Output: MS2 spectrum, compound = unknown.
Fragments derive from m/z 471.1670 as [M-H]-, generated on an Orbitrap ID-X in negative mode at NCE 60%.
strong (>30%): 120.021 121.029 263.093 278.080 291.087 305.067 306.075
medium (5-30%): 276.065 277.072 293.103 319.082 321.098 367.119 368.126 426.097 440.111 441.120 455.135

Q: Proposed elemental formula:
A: C26H24N4O5
Q: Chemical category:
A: Benzenoids > Benzene and substituted derivatives > Anilides
Q: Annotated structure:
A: CNc1nc(-c2cccc(NC(=O)c3ccc(C(=O)OC)cc3)c2)c2cc(OC)c(OC)cc2n1
Q: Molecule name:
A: Lotamilast
